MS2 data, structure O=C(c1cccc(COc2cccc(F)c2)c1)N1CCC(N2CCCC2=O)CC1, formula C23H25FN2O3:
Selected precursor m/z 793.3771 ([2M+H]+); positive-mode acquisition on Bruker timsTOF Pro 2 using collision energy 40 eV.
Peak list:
{151.1234, 3}|{200.1072, 12}|{285.1606, 3}|{397.1928, 100}
